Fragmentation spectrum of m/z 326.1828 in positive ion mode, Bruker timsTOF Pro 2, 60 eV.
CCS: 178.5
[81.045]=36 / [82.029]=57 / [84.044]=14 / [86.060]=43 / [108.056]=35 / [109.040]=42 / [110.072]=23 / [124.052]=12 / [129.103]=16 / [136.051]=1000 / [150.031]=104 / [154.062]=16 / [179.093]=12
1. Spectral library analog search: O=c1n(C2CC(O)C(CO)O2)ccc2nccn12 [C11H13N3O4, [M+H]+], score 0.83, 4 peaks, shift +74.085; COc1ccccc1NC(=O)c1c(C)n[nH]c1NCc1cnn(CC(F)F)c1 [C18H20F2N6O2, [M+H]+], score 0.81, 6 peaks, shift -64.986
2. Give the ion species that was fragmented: [M+H]+
3. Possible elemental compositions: C14H23N5O4 (+1.6 ppm), C9H24ClN9O2 (+4.2 ppm), C14H23F4N3O (-6.8 ppm), C14H26ClF2N3O (+7.0 ppm), C14H28FNO4S (+9.9 ppm); 25 CHNOPSFCl formulas within 10 ppm
4. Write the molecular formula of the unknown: C14H23N5O4
5. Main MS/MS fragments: 150.031 C6H4N3O2+; 136.051 C6H6N3O+; 109.040 C5H5N2O+; 108.056 C5H6N3+; 86.060 C4H8NO+; 82.029 C4H4NO+; 81.045 C4H5N2+
6. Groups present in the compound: ester, amide, tertiary amine, pyrazole
7. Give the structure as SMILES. O=C(CN(C)CC(=O)N(C)C)Nc1c(C(=O)OCC)cnn1C
